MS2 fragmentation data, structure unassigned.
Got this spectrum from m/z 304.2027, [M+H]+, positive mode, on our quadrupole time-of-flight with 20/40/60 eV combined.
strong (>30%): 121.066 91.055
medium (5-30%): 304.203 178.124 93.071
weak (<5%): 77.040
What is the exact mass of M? 303.1947. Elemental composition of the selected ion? C17H26N3O2+. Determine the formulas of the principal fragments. 178.124 C11H16NO+; 121.066 C8H9O+; 91.055 C7H7+. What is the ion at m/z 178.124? C11H16NO+. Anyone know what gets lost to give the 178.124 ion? C6H10N2O. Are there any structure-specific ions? 91.055 = benzyl/tropylium. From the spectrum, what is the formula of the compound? C17H25N3O2. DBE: 7. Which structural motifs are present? methoxy, secondary amine, benzene ring. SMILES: C(NC(C)(C)c1noc(C(C)(C)C)n1)c1ccccc1OC.
